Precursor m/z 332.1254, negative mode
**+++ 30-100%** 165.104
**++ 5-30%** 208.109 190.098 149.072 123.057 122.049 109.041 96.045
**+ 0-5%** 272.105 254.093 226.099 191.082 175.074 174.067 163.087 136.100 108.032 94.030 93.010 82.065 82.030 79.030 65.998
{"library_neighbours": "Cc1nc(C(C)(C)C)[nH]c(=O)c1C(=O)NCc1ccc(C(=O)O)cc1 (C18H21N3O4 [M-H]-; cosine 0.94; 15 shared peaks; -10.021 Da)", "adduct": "[M-H]-", "formula": "C16H19N3O5", "fragments": "208.109 C10H14N3O2-; 191.082 C10H11N2O2-; 190.098 C10H12N3O-; 174.067 C9H8N3O-; 165.104 C9H13N2O-; 149.072 C8H9N2O-; 109.041 C5H5N2O-; 96.045 C5H6NO-", "name": "5-{[(2-tert-butyl-4-methyl-6-oxo-1,6-dihydropyrimidin-5-yl)formamido]methyl}furan-2-carboxylic acid", "smiles": "Cc1nc(C(C)(C)C)[nH]c(=O)c1C(=O)NCc1ccc(C(=O)O)o1", "instrument": "Bruker timsTOF Pro 2", "collision_energy": "60 eV", "ccs": "181.6"}
